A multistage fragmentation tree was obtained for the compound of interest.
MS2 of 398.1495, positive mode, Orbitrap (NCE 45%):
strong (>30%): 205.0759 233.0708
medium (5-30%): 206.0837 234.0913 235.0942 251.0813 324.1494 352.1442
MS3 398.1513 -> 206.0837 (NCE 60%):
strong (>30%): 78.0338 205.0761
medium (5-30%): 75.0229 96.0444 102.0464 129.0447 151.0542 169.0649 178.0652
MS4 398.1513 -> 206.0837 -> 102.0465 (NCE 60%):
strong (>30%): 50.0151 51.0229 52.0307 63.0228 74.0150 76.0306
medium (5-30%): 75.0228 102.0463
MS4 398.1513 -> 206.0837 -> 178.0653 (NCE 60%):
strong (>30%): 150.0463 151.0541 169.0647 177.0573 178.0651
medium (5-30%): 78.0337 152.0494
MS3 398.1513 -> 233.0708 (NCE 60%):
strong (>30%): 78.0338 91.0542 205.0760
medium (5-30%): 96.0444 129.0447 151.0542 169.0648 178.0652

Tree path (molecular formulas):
C24H20N3O3+ -(C10H10NO3)-> C14H10N2+ -(C6H4N2)-> C8H6+
C24H20N3O3+ -(C10H10NO3)-> C14H10N2+ -(CH2N)-> C13H8N+
C24H20N3O3+ -(C9H11NO2)-> C15H9N2O+
Note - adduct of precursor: [M+H]+
Molecular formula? C24H19N3O3
Structure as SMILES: O=C(NC(Cc1ccccc1)C(=O)O)c1cc(-c2ccccn2)nc2ccccc12
